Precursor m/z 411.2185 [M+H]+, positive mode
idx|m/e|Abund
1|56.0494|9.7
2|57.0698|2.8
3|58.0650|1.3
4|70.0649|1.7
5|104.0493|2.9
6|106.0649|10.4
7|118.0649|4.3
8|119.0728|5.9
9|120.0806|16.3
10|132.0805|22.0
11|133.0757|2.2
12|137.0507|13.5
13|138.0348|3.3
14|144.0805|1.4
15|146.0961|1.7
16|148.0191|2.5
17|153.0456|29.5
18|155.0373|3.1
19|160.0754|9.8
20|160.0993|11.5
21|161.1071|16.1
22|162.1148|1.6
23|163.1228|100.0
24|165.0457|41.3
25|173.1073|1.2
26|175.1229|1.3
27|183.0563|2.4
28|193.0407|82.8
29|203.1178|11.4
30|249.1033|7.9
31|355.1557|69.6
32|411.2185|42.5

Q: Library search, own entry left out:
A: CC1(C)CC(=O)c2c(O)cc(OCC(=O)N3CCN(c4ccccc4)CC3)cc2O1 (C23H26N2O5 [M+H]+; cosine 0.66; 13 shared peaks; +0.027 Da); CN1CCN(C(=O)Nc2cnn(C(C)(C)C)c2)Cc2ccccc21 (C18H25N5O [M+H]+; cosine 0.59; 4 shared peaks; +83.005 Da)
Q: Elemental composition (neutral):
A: C23H27FN4O2
Q: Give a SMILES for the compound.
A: CC(C)(C)n1c(=O)c2ccc(F)cc2n1CC(=O)N1CCN(c2ccccc2)CC1
Q: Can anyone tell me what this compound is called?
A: 2-TERT-BUTYL-6-FLUORO-1-[2-OXO-2-(4-PHENYLPIPERAZIN-1-YL)ETHYL]-2,3-DIHYDRO-1H-INDAZOL-3-ONE
Q: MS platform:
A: Orbitrap ID-X
Q: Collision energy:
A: stepped or merged NCE 20/30/60
